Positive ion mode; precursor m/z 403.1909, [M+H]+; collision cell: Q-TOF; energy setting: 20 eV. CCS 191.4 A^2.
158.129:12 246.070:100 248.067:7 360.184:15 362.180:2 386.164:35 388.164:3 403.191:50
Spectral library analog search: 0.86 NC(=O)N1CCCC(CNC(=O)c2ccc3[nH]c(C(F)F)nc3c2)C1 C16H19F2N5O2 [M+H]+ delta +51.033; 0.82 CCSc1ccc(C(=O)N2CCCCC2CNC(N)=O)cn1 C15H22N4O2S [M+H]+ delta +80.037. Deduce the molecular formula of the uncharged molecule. C19H26N6O2S. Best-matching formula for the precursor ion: C19H27N6O2S+. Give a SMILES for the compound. CCc1ccccc1-n1cnnc1SCC(=O)N1CCCC(CNC(N)=O)C1.
